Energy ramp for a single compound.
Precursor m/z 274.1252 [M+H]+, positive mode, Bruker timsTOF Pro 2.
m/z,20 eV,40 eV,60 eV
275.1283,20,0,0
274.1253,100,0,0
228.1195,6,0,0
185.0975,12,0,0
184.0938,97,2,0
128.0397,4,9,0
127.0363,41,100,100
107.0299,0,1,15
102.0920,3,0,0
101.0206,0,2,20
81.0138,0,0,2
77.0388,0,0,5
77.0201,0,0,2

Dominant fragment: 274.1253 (C13H18F2NO3+) at low energy, 127.0363 (C7H5F2+) at high energy.
1. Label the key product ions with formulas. 184.0938 C10H12F2N+, 127.0363 C7H5F2+
2. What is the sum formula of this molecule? C13H17F2NO3
3. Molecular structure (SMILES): CCN(Cc1c(F)cccc1F)CC(C)(O)C(=O)O
